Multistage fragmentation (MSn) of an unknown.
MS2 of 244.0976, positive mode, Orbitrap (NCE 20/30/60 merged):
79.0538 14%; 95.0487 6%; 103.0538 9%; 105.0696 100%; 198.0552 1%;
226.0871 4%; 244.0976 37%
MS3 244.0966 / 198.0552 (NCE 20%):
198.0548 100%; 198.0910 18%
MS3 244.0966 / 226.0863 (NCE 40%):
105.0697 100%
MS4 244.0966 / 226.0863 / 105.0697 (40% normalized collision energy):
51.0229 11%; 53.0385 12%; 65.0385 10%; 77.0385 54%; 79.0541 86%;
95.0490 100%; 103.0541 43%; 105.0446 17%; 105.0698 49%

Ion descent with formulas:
C14H14NO3+, minus C2H6O gives C12H8NO2+
C14H14NO3+, minus H2O gives C14H12NO2+, minus C6H3NO2 gives C8H9+
Which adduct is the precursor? [M+H]+. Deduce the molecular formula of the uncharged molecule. C14H13NO3. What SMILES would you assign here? c1ccc(Cn2cccc(C(=O)O)c2=O)cc1C.
